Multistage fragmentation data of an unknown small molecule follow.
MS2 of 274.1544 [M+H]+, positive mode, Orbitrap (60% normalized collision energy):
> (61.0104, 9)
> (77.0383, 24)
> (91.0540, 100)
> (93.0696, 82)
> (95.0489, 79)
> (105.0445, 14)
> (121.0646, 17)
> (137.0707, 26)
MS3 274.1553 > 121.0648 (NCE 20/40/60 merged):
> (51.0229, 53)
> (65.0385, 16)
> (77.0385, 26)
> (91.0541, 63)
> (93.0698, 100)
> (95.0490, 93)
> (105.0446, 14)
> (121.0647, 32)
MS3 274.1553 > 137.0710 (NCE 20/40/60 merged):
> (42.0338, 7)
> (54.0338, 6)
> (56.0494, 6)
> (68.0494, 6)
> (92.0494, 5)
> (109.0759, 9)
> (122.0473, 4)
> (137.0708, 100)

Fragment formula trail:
C15H20N3O2+ -(C7H11N3O)-> C8H9O+
C15H20N3O2+ -(C8H11NO)-> C7H9N2O+
Q: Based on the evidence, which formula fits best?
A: C15H19N3O2
Q: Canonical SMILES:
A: C(O)c1ccc(CNC(=O)c2cn(C)nc2CC)cc1
